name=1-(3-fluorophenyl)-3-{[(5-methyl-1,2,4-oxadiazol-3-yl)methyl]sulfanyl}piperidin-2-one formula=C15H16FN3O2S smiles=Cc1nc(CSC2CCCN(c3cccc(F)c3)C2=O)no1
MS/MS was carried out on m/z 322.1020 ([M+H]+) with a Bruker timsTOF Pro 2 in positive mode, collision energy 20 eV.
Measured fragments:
peakList <- data.frame(mz = c(99.0556, 124.0561, 129.0122, 192.0826, 193.0901, 194.0974, 196.0599, 224.0546, 226.0562, 238.0695, 263.0657, 322.1024),
  i = c(78, 7, 7, 10, 29, 15, 61, 100, 9, 8, 21, 89),
  ion = c("C4H7N2O+", "C7H7FN+", "C4H5N2OS+", "C11H11FNO+", "C11H12FNO+", "C11H13FNO+", "C10H11FNS+", "C11H11FNOS+", NA, "C12H13FNOS+", "C13H12FN2OS+", "C15H17FN3O2S+"))
CCS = 169.8
